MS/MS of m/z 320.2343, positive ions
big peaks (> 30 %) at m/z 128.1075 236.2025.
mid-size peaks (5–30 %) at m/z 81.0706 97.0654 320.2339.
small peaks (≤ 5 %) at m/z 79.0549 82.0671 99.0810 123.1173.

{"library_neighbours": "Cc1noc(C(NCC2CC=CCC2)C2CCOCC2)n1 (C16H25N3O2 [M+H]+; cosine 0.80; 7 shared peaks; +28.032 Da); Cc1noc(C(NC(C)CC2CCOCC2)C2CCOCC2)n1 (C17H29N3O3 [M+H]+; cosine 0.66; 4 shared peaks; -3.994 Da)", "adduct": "[M+H]+", "formula": "C18H29N3O2", "smiles": "CC1=CCCC(C)C1CNC(c1nc(C)no1)C1CCOCC1", "name": "[(2,6-dimethylcyclohex-2-en-1-yl)methyl][(3-methyl-1,2,4-oxadiazol-5-yl)(oxan-4-yl)methyl]amine", "instrument": "Bruker timsTOF Pro 2", "collision_energy": "20/40/60 eV combined", "ccs": "177.5"}
